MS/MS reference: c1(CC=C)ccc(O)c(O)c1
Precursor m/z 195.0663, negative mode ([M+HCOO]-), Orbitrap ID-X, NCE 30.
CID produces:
HIGH, above 30% of base peak: 41.0029, 73.0291, 121.0292 [C7H5O2-]
MID, 5-30%: 151.0764 [C9H11O2-], 195.0654
